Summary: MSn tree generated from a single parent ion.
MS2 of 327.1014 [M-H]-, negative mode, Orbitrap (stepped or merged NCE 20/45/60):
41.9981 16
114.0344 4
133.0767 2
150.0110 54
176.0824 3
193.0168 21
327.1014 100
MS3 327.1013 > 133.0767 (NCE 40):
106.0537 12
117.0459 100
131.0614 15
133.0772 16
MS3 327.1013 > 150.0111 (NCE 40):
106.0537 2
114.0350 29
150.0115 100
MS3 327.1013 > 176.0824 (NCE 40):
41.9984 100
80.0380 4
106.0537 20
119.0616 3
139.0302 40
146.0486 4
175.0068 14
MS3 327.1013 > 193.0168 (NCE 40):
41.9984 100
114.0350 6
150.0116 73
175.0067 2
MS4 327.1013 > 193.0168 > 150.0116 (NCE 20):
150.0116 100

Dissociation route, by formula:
C17H16ClN4O- -(C9H7ClN2O)-> C8H9N2-
C17H16ClN4O- -(C9H11N3O)-> C8H5ClN-
C17H16ClN4O- -(C8H6ClN)-> C9H10N3O-
C17H16ClN4O- -(C8H10N2)-> C9H6ClN2O- -(CHNO)-> C8H5ClN-
Based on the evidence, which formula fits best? C17H17ClN4O. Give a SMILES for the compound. O=C(c1cc2cc(Cl)ccc2[nH]1)N1CCCCC1c1ncc[nH]1. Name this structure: 5-chloro-2-[2-(1H-imidazol-2-yl)piperidine-1-carbonyl]-1H-indole.
